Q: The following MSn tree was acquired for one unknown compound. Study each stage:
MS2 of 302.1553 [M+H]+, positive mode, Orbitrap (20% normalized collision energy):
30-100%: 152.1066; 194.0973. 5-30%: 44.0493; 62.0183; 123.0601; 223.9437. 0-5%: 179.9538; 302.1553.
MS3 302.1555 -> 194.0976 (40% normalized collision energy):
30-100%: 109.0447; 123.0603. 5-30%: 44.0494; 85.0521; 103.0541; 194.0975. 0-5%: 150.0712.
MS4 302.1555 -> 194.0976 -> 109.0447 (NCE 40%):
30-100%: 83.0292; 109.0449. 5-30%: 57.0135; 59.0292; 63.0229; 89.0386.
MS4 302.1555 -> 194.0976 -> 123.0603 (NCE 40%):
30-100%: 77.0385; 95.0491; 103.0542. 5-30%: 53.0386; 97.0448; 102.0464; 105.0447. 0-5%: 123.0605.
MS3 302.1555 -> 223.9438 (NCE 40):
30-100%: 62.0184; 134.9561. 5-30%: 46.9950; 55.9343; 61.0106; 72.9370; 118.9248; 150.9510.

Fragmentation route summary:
C18H21FNO2+ -(C7H8O)-> C11H13FNO+ -(C4H7NO)-> C7H6F+
C18H21FNO2+ -(C7H8O)-> C11H13FNO+ -(C3H5NO)-> C8H8F+
Formula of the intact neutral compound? C18H20FNO2. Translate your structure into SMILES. Cc1ccc(OCCNC(=O)CCc2ccccc2F)cc1.
